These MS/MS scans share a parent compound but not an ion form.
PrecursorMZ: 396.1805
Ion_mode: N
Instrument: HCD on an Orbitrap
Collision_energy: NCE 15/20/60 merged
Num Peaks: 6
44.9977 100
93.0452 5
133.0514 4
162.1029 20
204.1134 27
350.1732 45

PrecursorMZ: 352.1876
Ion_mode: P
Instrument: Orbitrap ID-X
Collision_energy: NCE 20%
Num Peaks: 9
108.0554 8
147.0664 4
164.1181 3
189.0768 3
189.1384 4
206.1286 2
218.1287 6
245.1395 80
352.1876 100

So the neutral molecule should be 351.1823 from 396.1805 as [M+HCOO]-; 351.1803 from 352.1876 as [M+H]+.
Elemental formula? C18H21N7O
Write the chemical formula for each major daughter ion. from the [M+H]+ precursor, 245.1395 C13H17N4O+, 218.1287 C12H16N3O+, 189.0768 C9H9N4O+, 164.1181 C9H14N3+, 147.0664 C7H7N4+
Proposed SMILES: O=C(CCNc1cnc2cnccn12)N1CCN(c2ccccn2)CC1
Can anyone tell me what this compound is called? 3-({IMIDAZO[1,2-A]PYRAZIN-3-YL}AMINO)-1-[4-(PYRIDIN-2-YL)PIPERAZIN-1-YL]PROPAN-1-ONE
